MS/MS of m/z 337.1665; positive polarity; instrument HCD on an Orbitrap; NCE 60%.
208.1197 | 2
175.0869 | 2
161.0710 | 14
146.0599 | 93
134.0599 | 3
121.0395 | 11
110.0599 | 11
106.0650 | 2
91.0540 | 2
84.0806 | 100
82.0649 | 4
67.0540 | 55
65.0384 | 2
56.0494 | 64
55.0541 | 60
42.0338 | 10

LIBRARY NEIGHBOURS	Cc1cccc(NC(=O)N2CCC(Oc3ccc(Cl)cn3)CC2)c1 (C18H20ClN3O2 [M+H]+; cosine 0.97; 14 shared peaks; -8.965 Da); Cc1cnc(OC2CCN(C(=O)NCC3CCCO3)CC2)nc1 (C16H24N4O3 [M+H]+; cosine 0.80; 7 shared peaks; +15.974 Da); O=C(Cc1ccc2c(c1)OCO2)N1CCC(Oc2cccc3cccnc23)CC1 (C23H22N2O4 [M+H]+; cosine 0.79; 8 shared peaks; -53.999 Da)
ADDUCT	[M+H]+
FORMULA	C19H20N4O2
SMILES	Cc1cccc(NC(=O)N2CCC(Oc3ncccc3C#N)CC2)c1
